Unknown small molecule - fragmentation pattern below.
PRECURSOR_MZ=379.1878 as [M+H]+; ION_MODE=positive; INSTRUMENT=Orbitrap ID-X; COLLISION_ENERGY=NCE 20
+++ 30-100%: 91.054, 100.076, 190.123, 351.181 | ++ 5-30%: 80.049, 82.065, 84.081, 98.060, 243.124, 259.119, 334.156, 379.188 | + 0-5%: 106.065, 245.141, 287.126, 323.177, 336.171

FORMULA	C20H22N6O2
SMILES	O=C(CN1CCC(OCc2ccccc2)C1)Nc1cccc(-c2nn[nH]n2)c1
